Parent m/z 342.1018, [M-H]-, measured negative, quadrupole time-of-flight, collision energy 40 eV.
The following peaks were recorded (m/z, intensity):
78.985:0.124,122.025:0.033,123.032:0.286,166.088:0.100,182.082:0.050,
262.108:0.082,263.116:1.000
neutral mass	343.1090
precursor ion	C15H20NO6S-
fragments	263.116 C14H17NO4-, 262.108 C14H16NO4-, 166.088 C9H12NO2-, 123.032 C6H5NO2-, 78.985 CH3O2S-
formula	C15H21NO6S
smiles	CC1(NC(=O)c2ccc(CS(C)(=O)=O)o2)CCCCC1C(=O)O
name	2-[5-(methanesulfonylmethyl)furan-2-amido]-2-methylcyclohexane-1-carboxylic acid
